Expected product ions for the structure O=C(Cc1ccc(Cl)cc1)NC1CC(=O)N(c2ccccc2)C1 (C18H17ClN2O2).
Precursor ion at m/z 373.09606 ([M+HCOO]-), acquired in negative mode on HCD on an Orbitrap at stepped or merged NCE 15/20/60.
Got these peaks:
|MZ|Height|Annotation|
|:---|:---|:---|
|41.99799|3|CNO-|
|44.99769|13||
|125.01571|24|C7H6Cl-|
|327.09057|100|C18H16ClN2O2-|
